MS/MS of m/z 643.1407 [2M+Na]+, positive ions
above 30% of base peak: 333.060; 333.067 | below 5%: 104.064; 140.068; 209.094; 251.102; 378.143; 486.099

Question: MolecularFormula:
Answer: C12H14F4N2OS
Question: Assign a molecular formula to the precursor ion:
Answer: C24H28F8N4NaO2S2+
Question: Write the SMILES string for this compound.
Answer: CSc1ccc(NCC(=O)N(C)CC(F)(F)F)cc1F
Question: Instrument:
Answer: Bruker timsTOF Pro 2
Question: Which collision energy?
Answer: stepped 20/40/60 eV
Question: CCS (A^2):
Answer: 224.9
